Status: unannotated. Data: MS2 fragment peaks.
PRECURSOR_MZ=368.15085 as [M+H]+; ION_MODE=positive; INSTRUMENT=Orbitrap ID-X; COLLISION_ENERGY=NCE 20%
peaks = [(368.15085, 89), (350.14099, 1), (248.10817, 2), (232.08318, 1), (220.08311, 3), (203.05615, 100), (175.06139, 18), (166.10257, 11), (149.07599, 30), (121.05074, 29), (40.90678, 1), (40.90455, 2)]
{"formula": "C19H18FN5O2", "groups": "amide, benzene ring, pyrrolidine, pyrimidine, aryl fluoride", "smiles": "O=C(CCc1nc(-c2ncccn2)no1)N1CCCC1c1cccc(F)c1"}
